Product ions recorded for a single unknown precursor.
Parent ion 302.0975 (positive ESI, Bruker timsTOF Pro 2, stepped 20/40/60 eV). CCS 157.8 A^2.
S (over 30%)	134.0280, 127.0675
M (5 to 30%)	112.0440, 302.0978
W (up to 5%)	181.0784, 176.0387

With [M+H]+ as the ion type, we get M = 302.0975 - 1.0073 = 301.0902.
Taking C12H16FN3O3S from the 44 candidates at 10 ppm (+1.9 ppm error, RDBE 6).
Major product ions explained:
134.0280 C4H8NO2S+, loss of C8H9FN2O
127.0675 C6H8FN2+, loss of C6H9NO3S
Substructure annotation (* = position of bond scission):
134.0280 *CN1CCCS1(=O)=O
127.0675 *N(C)c1ncccc1F
Result: 3-(1,1-dioxo-1lambda6,2-thiazolidin-2-yl)-N-(3-fluoropyridin-2-yl)-N-methylpropanamide | C12H16FN3O3S | O=C(CCN1CCCS1(=O)=O)N(C)c1ncccc1F
